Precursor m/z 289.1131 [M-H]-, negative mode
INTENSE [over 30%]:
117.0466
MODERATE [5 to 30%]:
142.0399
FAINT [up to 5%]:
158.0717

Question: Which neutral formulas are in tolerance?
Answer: C14H18N4OS (+0.8 ppm), C19H15FN2 (-5.3 ppm), C14H15FN4O2 (+8.5 ppm); 28 CHNOPSFCl formulas within 10 ppm
Question: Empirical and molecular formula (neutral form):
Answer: C14H18N4OS
Question: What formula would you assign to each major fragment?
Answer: 142.0399 C8H4N3-
Question: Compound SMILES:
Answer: CC(SCc1nc(N)c2ccccc2n1)C(=O)N(C)C
Question: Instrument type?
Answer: Bruker timsTOF Pro 2
Question: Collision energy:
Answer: 60 eV
Question: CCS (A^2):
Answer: 166.3
